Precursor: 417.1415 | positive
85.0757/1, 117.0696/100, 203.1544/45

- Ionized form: [M+H]+
- Deduce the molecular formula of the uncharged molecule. C20H24N4O2S2
- Determine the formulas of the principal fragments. 203.1544 C13H19N2+; 117.0696 C9H9+
- Which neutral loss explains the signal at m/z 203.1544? C7H6N2O2S2
- Report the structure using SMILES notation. NS(=O)(=O)c1ccc(NC(=S)N2CCN(CC=Cc3ccccc3)CC2)cc1
- Instrument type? Orbitrap ID-X
- Collision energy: NCE 20
